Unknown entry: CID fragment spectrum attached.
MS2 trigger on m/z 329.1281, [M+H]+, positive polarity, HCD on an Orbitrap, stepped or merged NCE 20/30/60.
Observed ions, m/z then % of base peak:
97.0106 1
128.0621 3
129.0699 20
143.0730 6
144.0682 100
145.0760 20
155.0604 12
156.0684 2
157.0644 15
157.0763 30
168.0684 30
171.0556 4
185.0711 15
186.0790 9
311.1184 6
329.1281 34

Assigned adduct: [M+H]+. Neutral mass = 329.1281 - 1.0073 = 328.1208 Da.
How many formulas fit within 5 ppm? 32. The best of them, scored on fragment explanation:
C11H14F2N8O2 +0.1 ppm, 100%
C21H16N2O2 -1.1 ppm, 100%
C12H18FN6O2P -1.4 ppm, 100%
C18H17FN2O3 -4.6 ppm, 100%
Equal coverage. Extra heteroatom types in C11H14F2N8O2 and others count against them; C21H16N2O2 stands (-1.1 ppm, RDBE 15).
Annotated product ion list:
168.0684 C11H8N2+, loss of C10H9O2
157.0763 C10H9N2+, loss of C11H8O2
145.0760 C9H9N2+, loss of C12H8O2
144.0682 C9H8N2+, loss of C12H9O2
129.0699 C10H9+, loss of C11H8N2O2
Fragment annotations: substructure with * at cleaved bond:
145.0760 *Nc1cccc2cccnc12
144.0682 *Nc1cccc2cccnc12
129.0699 *c1cccc2ccccc12
Taken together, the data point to O=C(COc1cccc2ccccc12)Nc1cccc2cccnc12 (C21H16N2O2).
